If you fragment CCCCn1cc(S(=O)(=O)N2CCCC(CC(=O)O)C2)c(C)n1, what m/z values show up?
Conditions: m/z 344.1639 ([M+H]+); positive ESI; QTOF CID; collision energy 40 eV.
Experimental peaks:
# intense
126.092; 145.008; 201.070
# moderate
83.061; 95.061; 153.103; 203.066
# faint
83.049; 84.081; 96.082; 97.041; 108.081; 109.077; 111.056; 139.123; 142.087
